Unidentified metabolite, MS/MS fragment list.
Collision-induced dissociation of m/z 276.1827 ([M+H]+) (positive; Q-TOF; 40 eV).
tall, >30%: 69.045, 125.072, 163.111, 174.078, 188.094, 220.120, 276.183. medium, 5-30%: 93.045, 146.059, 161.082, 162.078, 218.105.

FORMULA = C14H21N5O
GROUPS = methoxy, aniline nitrogen, imidazole, pyrimidine
SMILES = COCCN(CC(C)C)c1cc(-n2ccnc2)ncn1
